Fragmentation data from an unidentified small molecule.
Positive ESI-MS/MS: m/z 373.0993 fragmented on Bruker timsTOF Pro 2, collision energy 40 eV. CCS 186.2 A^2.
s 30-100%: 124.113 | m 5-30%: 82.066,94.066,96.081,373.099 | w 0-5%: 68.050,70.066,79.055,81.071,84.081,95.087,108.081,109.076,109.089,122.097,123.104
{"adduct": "[M+H]+", "formula": "C16H21ClN2O4S", "smiles": "O=C(O)c1cc(Cl)cc(S(=O)(=O)NC2CCN(CC=C)CC2)c1C"}
